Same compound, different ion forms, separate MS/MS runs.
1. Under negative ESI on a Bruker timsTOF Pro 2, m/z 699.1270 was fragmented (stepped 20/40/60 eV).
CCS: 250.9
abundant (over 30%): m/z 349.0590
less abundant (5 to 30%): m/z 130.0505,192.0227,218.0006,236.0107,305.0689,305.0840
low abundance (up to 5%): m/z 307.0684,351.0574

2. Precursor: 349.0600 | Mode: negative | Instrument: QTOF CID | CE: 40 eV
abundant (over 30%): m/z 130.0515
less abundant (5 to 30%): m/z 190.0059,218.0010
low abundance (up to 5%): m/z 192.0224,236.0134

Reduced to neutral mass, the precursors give 350.0671 from 699.1270 as [2M-H]-, 350.0673 from 349.0600 as [M-H]-.
Which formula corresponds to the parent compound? C16H15ClN2O5. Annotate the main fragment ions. from the [M-H]- precursor, 218.0010 C11H5ClNO2-; 190.0059 C10H5ClNO-; 130.0515 C5H8NO3-. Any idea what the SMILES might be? O=C(O)C1COCCN1C(=O)Cc1coc(-c2ccc(Cl)cc2)n1.
